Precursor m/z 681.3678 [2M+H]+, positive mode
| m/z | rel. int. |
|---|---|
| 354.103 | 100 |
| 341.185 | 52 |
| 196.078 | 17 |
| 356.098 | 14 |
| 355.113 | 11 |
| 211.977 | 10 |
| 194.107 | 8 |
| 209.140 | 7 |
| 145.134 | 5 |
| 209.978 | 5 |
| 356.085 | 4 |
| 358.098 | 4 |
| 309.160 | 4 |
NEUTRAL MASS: 340.1787
FORMULA: C20H24N2O3
SMILES: COCC1CC(OC)CN1C(=O)c1cccc(-c2ccccn2)c1C
INSTRUMENT: Bruker timsTOF Pro 2
COLLISION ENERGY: 20/40/60 eV combined
CCS: 256.7
